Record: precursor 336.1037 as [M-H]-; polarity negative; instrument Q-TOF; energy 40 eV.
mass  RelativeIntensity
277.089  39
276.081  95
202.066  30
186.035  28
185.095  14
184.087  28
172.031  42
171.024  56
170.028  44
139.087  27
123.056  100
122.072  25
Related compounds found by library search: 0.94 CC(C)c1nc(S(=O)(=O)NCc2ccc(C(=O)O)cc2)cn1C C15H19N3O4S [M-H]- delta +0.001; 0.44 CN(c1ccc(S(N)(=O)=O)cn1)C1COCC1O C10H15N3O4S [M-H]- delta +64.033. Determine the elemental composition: C15H19N3O4S. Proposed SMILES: CC(C)c1nc(S(=O)(=O)NCc2cccc(C(=O)O)c2)cn1C.
